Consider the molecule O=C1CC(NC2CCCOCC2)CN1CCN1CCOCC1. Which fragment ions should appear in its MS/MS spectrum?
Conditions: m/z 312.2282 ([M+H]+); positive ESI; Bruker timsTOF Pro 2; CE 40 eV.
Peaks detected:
225.160 999
110.061 983
81.071 253
183.149 125
100.076 113
82.066 108
127.087 85
99.081 69
CCS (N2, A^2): 178.0
